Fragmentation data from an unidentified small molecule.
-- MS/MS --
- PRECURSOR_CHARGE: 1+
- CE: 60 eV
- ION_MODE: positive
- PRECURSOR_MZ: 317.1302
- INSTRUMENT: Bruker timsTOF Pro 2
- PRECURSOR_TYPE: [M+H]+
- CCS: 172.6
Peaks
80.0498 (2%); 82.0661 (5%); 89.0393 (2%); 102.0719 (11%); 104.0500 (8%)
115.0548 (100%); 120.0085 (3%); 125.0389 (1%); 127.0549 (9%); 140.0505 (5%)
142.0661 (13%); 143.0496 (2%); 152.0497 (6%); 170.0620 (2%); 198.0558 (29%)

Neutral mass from [M+H]+: 317.1302 - 1.0073 = 316.1229 Da.
Of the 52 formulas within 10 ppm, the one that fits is C17H17FN2O3 (+1.9 ppm, RDBE 10).
Reading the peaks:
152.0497 C11H6N+, loss of C6H12FNO3
120.0085 C6H2NO2+, loss of C11H16FNO
102.0719 C5H9FN+, loss of C12H9NO3
82.0661 C5H8N+, loss of C12H10FNO3
On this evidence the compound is 3-[(2S,4S)-4-fluoro-2-(hydroxymethyl)pyrrolidine-1-carbonyl]-6-phenyl-1,2-dihydropyridin-2-one (C17H17FN2O3), SMILES O=C(c1ccc(-c2ccccc2)[nH]c1=O)N1CC(F)CC1CO.
Without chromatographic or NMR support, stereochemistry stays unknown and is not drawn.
